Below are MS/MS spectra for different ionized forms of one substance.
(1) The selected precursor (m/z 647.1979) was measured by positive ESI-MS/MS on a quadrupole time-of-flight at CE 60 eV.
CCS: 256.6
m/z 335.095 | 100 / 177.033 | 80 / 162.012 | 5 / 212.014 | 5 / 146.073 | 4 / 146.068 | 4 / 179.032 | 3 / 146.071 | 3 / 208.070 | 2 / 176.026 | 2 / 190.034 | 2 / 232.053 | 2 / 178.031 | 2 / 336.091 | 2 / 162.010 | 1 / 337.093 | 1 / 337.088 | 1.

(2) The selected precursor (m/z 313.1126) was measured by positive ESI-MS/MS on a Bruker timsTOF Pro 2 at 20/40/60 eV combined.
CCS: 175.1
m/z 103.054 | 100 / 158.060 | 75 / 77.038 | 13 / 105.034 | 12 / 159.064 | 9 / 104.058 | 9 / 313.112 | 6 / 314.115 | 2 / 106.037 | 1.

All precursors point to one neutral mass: 312.1043 from 647.1979 as [2M+Na]+, 312.1053 from 313.1126 as [M+H]+.
1. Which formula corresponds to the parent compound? C16H16N4OS
2. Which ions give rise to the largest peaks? from the [M+H]+ precursor, 158.060 C10H8NO+, 77.038 C6H5+
3. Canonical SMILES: Cc1nnc(SCc2ncc(-c3ccccc3)o2)n1C1CC1
